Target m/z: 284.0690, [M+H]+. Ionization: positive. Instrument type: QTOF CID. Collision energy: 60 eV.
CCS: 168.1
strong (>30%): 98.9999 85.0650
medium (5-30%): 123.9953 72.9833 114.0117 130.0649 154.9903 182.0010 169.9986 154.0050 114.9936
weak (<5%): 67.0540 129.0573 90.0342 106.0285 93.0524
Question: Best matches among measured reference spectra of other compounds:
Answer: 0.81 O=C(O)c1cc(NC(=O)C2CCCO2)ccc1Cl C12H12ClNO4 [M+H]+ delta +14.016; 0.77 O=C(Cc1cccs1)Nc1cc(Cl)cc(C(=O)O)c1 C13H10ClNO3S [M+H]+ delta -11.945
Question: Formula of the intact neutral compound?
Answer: C13H14ClNO4
Question: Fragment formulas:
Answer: 182.0010 C8H5ClNO2+; 169.9986 C7H5ClNO2+; 154.9903 C7H4ClO2+; 154.0050 C7H5ClNO+; 123.9953 C6H3ClN+; 90.0342 C6H4N+; 85.0650 C5H9O+; 67.0540 C5H7+
Question: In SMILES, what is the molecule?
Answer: O=C(O)c1cc(Cl)cc(NC(=O)C2CCCCO2)c1
Question: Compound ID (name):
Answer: 3-chloro-5-(oxane-2-amido)benzoic acid
